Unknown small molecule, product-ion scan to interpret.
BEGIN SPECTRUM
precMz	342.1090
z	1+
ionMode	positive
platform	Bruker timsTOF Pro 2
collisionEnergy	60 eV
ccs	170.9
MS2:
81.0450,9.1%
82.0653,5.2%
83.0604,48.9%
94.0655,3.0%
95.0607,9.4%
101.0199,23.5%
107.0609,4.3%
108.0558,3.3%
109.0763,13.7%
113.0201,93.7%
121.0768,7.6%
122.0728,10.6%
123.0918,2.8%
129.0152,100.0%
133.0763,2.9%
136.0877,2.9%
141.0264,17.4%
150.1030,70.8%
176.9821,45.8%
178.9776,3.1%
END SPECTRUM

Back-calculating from [M+H]+, 342.1090 - 1.0073 yields a neutral mass of 341.1017 Da.
Accurate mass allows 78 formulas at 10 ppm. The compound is C15H17F2N3O2S (+2.3 ppm, 8 rings plus double bonds).
Top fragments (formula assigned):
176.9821 C6H3F2O2S+, loss of C9H15N3
150.1030 C8H12N3+, loss of C7H6F2O2S
113.0201 C6H3F2+, loss of C9H15N3O2S
109.0763 C6H9N2+, loss of C9H9F2NO2S
107.0609 C6H7N2+, loss of C9H11F2NO2S
95.0607 C5H7N2+, loss of C10H11F2NO2S
83.0604 C4H7N2+, loss of C11H11F2NO2S
82.0653 C5H8N+, loss of C10H10F2N2O2S
81.0450 C4H5N2+, loss of C11H13F2NO2S
Fragmentation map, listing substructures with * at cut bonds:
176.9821 *S(=O)(=O)c1ccc(F)cc1F
150.1030 *N1CCCCC1c1ccnn1*
113.0201 *c1ccc(F)cc1F
109.0763 *CC(*)c1ccnn1C
Final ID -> c1cnn(C)c1C1CCCCN1S(=O)(=O)c1ccc(F)cc1F | C15H17F2N3O2S
